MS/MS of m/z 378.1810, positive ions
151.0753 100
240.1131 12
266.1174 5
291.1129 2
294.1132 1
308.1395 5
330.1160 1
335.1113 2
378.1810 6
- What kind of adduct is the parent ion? [M+H]+
- Provide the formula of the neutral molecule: C22H23N3O3
- PRECURSOR_FORMULA: C22H24N3O3+
- Predicted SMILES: CCCc1nnc(-c2cc3ccccc3n2Cc2cc(OC)cc(OC)c2)o1
- Which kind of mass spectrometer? Orbitrap ID-X
- Energy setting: 30% (normalized)
